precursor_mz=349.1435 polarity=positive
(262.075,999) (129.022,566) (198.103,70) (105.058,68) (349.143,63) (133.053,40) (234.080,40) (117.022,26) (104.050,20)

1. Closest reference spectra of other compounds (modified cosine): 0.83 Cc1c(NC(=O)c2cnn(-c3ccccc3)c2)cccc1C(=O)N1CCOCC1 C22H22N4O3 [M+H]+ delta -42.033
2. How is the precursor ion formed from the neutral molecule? [M+H]+
3. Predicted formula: C17H21ClN4O2
4. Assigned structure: Cc1ccc(C(=O)N2CCOCC2)cc1NCc1c(Cl)cnn1C
5. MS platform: Bruker timsTOF Pro 2
6. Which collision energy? stepped 20/40/60 eV
7. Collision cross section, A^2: 178.4
